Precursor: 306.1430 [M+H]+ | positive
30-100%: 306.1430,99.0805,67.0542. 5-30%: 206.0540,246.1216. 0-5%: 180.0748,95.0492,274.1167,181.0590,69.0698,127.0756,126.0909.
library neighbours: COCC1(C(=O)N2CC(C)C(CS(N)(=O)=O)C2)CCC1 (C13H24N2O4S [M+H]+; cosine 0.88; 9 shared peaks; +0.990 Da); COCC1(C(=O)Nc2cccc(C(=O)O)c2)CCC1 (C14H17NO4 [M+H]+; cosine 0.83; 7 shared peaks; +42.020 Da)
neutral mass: 305.1351
formula: C13H18F3N3O2
smiles: c1(C(F)(F)F)nn(C)c(NC(=O)C2(COC)CCC2)c1C
instrument: Orbitrap ID-X
collision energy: NCE 20
